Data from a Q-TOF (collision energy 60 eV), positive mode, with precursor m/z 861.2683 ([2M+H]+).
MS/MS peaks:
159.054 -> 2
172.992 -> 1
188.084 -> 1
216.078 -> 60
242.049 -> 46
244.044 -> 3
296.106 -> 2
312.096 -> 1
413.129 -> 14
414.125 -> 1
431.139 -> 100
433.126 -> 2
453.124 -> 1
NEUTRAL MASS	430.1311
FORMULA	C20H22N4O5S
PRECURSOR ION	C40H45N8O10S2+
SMILES	Cc1oc(C(=O)N(C)Cc2nc3ccccc3c(=O)[nH]2)cc1S(=O)(=O)N1CCCC1
